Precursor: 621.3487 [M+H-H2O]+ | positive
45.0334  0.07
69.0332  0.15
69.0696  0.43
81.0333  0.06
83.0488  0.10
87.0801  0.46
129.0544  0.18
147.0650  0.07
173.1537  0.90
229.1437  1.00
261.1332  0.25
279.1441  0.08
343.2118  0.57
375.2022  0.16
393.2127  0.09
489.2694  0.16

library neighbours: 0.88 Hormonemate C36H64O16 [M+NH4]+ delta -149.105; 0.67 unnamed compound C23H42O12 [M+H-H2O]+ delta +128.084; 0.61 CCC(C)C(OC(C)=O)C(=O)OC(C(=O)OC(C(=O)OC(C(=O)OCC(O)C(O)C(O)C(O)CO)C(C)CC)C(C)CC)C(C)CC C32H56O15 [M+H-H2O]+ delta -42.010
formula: C30H54O14
smiles: CCC(C)C(O)C(=O)OC(C(=O)OC(C(=O)OC(C(=O)OCC(O)C(O)C(O)C(O)CO)C(C)CC)C(C)CC)C(C)CC
instrument: Orbitrap ID-X
collision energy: merged NCE 15/20/60
